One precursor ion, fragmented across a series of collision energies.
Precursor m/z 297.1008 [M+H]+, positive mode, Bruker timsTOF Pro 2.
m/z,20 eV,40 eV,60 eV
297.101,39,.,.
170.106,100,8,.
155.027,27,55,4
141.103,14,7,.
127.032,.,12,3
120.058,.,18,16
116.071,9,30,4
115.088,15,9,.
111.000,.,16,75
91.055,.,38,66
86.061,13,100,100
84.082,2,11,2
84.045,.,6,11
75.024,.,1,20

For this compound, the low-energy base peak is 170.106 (C8H14N2O2+) and the high-energy base peak is 86.061 (C4H8NO+).
Question: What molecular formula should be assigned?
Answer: C14H17ClN2O3
Question: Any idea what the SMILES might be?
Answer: CNC(=O)C1CN(C(=O)C(C)Oc2ccccc2Cl)C1
